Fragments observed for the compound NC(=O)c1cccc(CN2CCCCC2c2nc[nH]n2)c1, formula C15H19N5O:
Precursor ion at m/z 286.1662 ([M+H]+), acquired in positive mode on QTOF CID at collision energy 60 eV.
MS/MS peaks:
strong (>30%): 79.0544 [C6H7+] 106.0653 [C7H8N+] 134.0604 [C8H8NO+]
medium (5-30%): 77.0387 [C6H5+] 78.0337 91.0546 [C7H7+] 92.0498 [C6H6N+] 107.0497 [C7H7O+] 116.0496 [C8H6N+]
weak (<5%): 80.0491 [C5H6N+] 89.0383 [C7H5+] 104.0504 [C7H6N+] 105.0574 [C7H7N+]
